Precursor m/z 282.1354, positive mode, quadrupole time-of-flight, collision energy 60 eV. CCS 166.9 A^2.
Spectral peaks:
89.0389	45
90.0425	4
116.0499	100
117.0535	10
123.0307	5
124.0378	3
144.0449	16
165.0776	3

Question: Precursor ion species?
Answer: [M+H]+
Question: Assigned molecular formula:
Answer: C15H15N5O
Question: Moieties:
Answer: amide; pyridine
Question: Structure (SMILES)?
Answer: O=C(Nc1nnc2n1CCCC2)c1cc2ccccn2c1
